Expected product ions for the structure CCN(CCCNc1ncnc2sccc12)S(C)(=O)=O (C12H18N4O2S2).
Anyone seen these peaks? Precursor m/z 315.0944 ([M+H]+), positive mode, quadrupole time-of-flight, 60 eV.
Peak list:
         M/Z       I(rel)
=========================
      96.998         0.04
     108.999         0.18
     124.009         0.27
     134.006         0.03
     135.002         0.30
     136.010         1.00
     138.025         0.03
     151.030         0.44
     152.029         0.18
     164.028         0.39
     178.044         0.52
     192.059         0.04
Ion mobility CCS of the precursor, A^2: 165.8
